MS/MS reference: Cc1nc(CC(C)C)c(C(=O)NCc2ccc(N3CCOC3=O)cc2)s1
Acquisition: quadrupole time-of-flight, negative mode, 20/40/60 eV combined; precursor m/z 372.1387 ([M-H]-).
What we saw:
Dominant [30-100%]: 113.0424; 154.0689 [C8H12NS-]; 372.1389 [C19H22N3O3S-]
Intermediate [5-30%]: 217.0615 [C11H9N2O3-]
Minor [0-5%]: 69.9881; 189.0672 [C10H9N2O2-]
CCS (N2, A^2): 201.7
